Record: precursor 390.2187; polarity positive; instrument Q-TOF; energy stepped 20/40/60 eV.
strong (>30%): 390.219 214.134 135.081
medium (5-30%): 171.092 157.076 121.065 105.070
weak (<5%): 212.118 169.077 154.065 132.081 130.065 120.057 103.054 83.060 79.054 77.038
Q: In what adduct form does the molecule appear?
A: [M+H]+
Q: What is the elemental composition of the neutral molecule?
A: C24H27N3O2
Q: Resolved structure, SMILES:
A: c1cccc2c(N3CCN(C(=O)CC(C)c4cccc(OC)c4)CC3)cncc12
